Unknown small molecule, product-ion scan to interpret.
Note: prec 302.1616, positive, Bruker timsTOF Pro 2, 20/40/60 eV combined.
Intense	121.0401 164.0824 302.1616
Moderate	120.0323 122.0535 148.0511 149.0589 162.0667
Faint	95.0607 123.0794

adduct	[M+H]+
precursor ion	C15H20N5O2+
fragments	164.0824 C8H10N3O+; 162.0667 C8H8N3O+; 148.0511 C7H6N3O+; 121.0401 C6H5N2O+; 95.0607 C5H7N2+
formula	C15H19N5O2
rdbe	9
groups	methoxy, aniline nitrogen, urea, pyridine
smiles	COc1ncccc1CNC(=O)Nc1ccc(N(C)C)nc1
